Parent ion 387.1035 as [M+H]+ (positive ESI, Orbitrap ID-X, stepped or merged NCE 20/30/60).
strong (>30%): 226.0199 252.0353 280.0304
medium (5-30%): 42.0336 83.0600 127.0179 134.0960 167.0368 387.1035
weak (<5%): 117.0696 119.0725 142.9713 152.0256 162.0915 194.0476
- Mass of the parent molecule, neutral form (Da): 386.0968
- Which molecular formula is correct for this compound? C19H19ClN4OS
- Structure, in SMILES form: Cc1ccc(NC(=O)C(C)Sc2nnc(C)n2-c2cccc(Cl)c2)cc1
